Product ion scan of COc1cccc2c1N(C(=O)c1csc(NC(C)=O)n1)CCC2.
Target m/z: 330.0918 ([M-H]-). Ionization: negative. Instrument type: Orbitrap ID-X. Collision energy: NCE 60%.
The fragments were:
<masses>243.059 229.044 228.036 227.028 214.098 201.049 199.020 197.072 172.088 169.077 167.061 147.069 96.986 83.025 80.980 70.983 57.975 41.998 41.014</masses>
<heights>8 10 14 11 7 26 5 13 35 7 4 7 17 100 11 39 10 8 8</heights>
